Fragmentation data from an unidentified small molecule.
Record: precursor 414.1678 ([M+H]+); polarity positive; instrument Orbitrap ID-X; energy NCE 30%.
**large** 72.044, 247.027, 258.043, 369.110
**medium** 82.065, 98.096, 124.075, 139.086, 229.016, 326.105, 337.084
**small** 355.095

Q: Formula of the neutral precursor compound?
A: C18H27N3O6S
Q: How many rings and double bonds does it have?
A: 7
Q: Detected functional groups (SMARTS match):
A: ester; methoxy; sulfonamide; urea; benzene ring; piperidine
Q: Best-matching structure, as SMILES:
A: COC(=O)c1ccc(OC)c(S(=O)(=O)NCC2CCN(C(=O)N(C)C)CC2)c1
